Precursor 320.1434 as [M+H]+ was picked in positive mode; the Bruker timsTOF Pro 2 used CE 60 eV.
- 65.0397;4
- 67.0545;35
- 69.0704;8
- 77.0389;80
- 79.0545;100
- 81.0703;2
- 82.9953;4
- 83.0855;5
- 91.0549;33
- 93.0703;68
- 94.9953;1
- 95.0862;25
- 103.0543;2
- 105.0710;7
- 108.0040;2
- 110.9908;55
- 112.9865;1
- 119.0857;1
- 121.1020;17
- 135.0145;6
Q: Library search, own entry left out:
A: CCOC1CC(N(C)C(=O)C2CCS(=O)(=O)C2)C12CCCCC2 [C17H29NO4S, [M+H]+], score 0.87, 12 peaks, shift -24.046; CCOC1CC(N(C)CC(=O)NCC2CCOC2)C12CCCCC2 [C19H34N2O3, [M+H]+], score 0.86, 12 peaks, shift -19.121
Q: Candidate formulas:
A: C16H21N3O2S (+2.1 ppm), C14H23FNO4P (+3.9 ppm), C9H24ClFN5O2P (+6.6 ppm); 43 CHNOPSFCl formulas within 10 ppm
Q: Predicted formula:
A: C16H21N3O2S
Q: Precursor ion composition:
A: C16H22N3O2S+
Q: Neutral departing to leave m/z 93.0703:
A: C9H13N3O2S
Q: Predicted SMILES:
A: O=C(CCC1CCCCC1)NCc1noc(-c2cccs2)n1
